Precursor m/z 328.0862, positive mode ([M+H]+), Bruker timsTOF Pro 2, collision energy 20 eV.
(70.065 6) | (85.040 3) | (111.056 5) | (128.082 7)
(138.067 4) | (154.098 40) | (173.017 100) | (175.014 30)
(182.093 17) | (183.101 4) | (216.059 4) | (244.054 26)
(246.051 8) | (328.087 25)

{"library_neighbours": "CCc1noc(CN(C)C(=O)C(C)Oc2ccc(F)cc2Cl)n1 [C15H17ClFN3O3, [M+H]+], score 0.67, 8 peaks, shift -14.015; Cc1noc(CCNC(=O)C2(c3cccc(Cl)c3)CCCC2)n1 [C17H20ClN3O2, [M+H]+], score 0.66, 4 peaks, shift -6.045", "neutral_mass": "327.0786", "candidate_formulas": "C14H15ClFN3O3 (+1.0 ppm), C20H10FN3O (-5.7 ppm), C11H15F2NO8 (+7.2 ppm), C14H15ClF5N (-7.3 ppm), C9H11FN9O2P (+9.7 ppm); 67 CHNOPSFCl formulas within 10 ppm", "formula": "C14H15ClFN3O3", "precursor_ion": "C14H16ClFN3O3+", "smiles": "Cc1noc(C(C)NC(=O)C(C)Oc2ccc(F)cc2Cl)n1", "name": "2-(2-chloro-4-fluorophenoxy)-N-[1-(3-methyl-1,2,4-oxadiazol-5-yl)ethyl]propanamide"}
